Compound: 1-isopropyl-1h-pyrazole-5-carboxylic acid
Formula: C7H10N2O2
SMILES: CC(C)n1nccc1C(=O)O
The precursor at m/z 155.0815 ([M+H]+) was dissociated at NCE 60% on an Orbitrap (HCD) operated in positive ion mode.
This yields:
WEAK (≤ 5 %): 40.0181 41.0384 [C3H5+] 42.0337
MEDIUM (5–30 %): 67.0175
STRONG (> 30 %): 95.0236 [C4H3N2O+] 113.0342 [C4H5N2O2+]
